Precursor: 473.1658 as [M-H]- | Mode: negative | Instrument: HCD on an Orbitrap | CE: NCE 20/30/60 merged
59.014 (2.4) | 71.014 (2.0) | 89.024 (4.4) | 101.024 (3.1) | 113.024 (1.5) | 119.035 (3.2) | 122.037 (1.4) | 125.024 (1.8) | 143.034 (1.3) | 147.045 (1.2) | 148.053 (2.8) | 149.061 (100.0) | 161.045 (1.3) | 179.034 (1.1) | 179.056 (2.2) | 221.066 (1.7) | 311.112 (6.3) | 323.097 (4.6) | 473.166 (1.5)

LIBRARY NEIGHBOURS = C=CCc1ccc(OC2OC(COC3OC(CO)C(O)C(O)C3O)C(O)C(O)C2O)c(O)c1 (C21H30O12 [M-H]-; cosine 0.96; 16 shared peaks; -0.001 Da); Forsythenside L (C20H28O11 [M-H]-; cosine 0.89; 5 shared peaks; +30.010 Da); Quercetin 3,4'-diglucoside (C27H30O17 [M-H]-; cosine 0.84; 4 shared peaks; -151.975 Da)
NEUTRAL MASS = 474.1737
CANDIDATE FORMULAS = C11H27F4N8O6P (+0.7 ppm), C21H30O12 (-1.4 ppm), C22H31FO8S (+1.5 ppm), C24H28FN2O5P (+2.3 ppm), C14H26F4N10S2 (+2.4 ppm); 152 CHNOPSFCl formulas within 5 ppm
FORMULA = C21H30O12
FRAGMENTS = 311.112 C15H19O7-; 149.061 C9H9O2-; 89.024 C3H5O3-
CLASS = Organooxygen compounds / Carbohydrates and carbohydrate conjugates
NP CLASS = Shikimates and Phenylpropanoids; Phenylpropanoids (C6-C3)
SMILES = C=CCc1ccc(OC2OC(CO)C(O)C(O)C2O)c(OC2OC(CO)C(O)C(O)C2O)c1
NAME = 3,4-Dihydroxyallylbenzene 3,4-di-O-glucoside
REPORTED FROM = Piper retrofractum, Alpinia officinarum
